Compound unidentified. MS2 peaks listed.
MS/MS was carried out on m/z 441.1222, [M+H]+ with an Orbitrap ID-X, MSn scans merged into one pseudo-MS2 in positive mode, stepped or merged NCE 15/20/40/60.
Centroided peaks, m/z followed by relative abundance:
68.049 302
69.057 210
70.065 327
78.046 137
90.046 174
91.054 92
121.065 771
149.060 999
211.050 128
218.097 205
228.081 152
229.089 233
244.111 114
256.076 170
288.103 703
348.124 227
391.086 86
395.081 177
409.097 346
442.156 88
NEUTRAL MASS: 440.1139
FRAGMENTS: 288.103 C19H14NO2+, 149.060 C9H9O2+, 121.065 C8H9O+
FORMULA: C23H21ClN2O5
RDBE: 14
SMILES: COC(=O)c1ccc(C2c3[nH]c4ccccc4c3CC(C(=O)OC)N2C(=O)CCl)cc1
NAME: RSL3
